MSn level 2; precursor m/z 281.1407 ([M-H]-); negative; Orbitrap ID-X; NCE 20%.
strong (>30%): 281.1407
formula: C16H18N4O
groups: amide, secondary amine, benzene ring, piperidine, pyrimidine
smiles: O=C(Nc1cnc(-c2ccccc2)nc1)C1CCNCC1
